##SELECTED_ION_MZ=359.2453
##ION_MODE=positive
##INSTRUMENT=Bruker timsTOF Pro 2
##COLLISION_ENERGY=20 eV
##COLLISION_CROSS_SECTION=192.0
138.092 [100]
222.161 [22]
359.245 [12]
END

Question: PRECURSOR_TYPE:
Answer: [M+H]+
Question: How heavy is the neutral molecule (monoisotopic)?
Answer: 358.2369
Question: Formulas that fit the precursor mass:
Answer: C19H35ClN2O2 (-1.9 ppm), C12H32ClFN8O (+2.4 ppm), C20H30N4O2 (+3.2 ppm), C10H28F2N10O2 (+4.3 ppm), C19H34O6 (+6.9 ppm); 21 CHNOPSFCl formulas within 10 ppm
Question: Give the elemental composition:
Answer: C20H30N4O2
Question: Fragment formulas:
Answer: 222.161 C12H20N3O+; 138.092 C8H12NO+
Question: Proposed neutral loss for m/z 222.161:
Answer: C8H11NO
Question: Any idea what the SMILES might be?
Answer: Cc1nc(C(C)C)oc1CN1CC2CCCC2(c2nc(C(C)C)no2)C1
